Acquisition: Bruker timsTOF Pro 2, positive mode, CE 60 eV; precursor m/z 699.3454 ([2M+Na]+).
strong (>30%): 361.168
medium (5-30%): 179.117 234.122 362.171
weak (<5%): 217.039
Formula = C16H26N4O2S
Smiles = CCCN1CCCN(C(=O)NCC(C)c2ncc(C)s2)CC1=O
